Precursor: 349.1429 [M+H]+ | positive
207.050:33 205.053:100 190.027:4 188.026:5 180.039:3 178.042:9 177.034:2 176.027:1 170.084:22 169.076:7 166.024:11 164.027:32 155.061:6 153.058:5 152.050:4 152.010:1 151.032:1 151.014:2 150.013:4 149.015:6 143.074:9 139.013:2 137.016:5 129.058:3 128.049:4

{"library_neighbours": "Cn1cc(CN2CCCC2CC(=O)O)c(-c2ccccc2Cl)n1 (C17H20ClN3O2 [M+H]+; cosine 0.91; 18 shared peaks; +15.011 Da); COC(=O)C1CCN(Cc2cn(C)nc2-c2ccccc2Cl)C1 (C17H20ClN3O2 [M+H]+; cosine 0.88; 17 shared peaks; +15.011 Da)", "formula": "C17H21ClN4O2", "precursor_ion": "C17H22ClN4O2+", "fragments": "205.053 C11H10ClN2+, 188.026 C11H7ClN+, 170.084 C11H10N2+, 169.076 C11H9N2+, 155.061 C10H7N2+", "smiles": "CC1CN(Cc2cn(C)nc2-c2ccccc2Cl)CC(C(N)=O)O1", "name": "(6R)-4-{[3-(2-chlorophenyl)-1-methyl-1H-pyrazol-4-yl]methyl}-6-methylmorpholine-2-carboxamide", "instrument": "Bruker timsTOF Pro 2", "collision_energy": "40 eV", "ccs": "177.3"}
